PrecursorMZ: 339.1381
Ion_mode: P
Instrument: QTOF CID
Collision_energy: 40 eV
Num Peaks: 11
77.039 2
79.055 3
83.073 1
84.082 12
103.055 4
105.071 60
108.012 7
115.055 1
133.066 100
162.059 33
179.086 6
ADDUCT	[M+H]+
FORMULA	C16H22N2O4S
GROUPS	amide; sulfonamide; benzene ring; piperidine
SMILES	CS(=O)(=O)N1CCC(NC(=O)C2COc3ccccc3C2)CC1
NAME	N-(1-methanesulfonylpiperidin-4-yl)-3,4-dihydro-2H-1-benzopyran-3-carboxamide
